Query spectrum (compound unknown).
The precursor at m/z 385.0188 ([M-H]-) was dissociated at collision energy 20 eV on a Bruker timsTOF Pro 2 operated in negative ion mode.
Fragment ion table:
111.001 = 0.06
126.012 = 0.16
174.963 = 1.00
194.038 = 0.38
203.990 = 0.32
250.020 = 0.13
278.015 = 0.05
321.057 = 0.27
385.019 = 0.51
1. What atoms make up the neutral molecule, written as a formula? C16H16Cl2N2O3S
2. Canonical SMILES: CN(CC(=O)NCc1ccc(Cl)cc1)S(=O)(=O)c1ccc(Cl)cc1
